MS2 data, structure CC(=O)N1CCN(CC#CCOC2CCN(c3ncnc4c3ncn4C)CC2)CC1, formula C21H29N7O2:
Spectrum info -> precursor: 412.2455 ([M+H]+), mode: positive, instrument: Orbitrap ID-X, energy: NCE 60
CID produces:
- Dominant (30-100%): 162.0770 [C7H8N5+]; 188.0928 [C9H10N5+]; 216.1242 [C11H14N5+]
- Minor (0-5%): 150.0771 [C6H8N5+]
